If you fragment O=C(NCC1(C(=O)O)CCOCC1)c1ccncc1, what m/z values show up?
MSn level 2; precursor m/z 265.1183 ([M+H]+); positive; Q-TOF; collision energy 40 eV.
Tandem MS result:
big peaks [30-100%]: m/z 79.0425 [C5H5N+], 135.0559 [C7H7N2O+]
mid-size peaks [5-30%]: m/z 107.0371 [C6H5NO+], 265.1190 [C13H17N2O4+]
small peaks [0-5%]: m/z 106.0294 [C6H4NO+], 123.0559 [C6H7N2O+], 189.1031 [C11H13N2O+]
